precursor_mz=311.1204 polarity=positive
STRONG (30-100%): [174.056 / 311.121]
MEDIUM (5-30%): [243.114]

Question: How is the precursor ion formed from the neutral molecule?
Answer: [M+H]+
Question: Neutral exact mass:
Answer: 310.1129
Question: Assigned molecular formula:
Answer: C15H16F2N2O3
Question: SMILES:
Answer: O=C1CCc2cc(C(=O)N3CCC(OC(F)F)C3)ccc2N1
Question: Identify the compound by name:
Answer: 6-[(3S)-3-(difluoromethoxy)pyrrolidine-1-carbonyl]-1,2,3,4-tetrahydroquinolin-2-one
Question: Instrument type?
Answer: Bruker timsTOF Pro 2
Question: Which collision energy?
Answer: 20 eV
Question: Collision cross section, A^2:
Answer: 173.1
